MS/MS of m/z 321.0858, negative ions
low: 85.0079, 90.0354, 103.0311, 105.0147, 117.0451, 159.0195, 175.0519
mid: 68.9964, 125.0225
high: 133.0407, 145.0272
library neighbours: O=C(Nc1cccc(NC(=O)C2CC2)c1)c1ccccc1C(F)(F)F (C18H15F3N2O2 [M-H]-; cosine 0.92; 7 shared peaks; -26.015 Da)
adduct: [M-H]-
neutral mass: 322.0929
formula: C16H13F3N2O2
fragments: 175.0519 C9H7N2O2-, 145.0272 C7H4F3-, 133.0407 C7H5N2O-, 105.0147 C7H2F-, 68.9964 CF3-
groups: amide, benzene ring, trifluoromethyl
smiles: CC(=O)Nc1cccc(NC(=O)c2ccccc2C(F)(F)F)c1
instrument: Bruker timsTOF Pro 2
collision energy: 60 eV
ccs: 172.1
